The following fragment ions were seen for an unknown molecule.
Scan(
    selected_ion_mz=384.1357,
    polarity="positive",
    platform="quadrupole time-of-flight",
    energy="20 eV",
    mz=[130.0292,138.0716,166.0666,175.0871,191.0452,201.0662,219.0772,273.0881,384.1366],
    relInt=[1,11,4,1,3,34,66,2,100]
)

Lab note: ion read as [M+H]+, so M = 384.1357 - 1.0073 = 383.1284 Da.
120 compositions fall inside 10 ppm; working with C20H18FN3O4 (+0.8 ppm; RDBE 13).
Top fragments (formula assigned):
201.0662 C11H9N2O2+, loss of C9H10FNO2
166.0666 C9H9FNO+, loss of C11H10N2O3
138.0716 C8H9FN+, loss of C12H10N2O4
Confirmed: CCn1nc(C(=O)OC(C)C(=O)Nc2ccccc2F)c2ccccc2c1=O (C20H18FN3O4).
